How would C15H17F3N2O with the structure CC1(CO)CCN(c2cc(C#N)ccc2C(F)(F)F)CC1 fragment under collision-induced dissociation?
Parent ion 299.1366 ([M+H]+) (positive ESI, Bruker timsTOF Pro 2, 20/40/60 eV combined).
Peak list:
"m/e","Relative","Ion"
"152.031","27","C8H4F2N+"
"159.036","10","C9H4FN2+"
"179.042","32","C9H5F2N2+"
"197.033","8","C9H4F3N2+"
"199.048","10","C9H6F3N2+"
"213.064","25","C10H8F3N2+"
"281.126","29","C15H16F3N2+"
"299.137","100","C15H18F3N2O+"
